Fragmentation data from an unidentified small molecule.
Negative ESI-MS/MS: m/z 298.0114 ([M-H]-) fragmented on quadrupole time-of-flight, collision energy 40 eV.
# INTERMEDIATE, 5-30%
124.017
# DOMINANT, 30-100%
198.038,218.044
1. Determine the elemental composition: C13H11ClFNO2S
2. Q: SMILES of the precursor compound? CC(C)(C(=O)O)c1csc(-c2c(F)cccc2Cl)n1
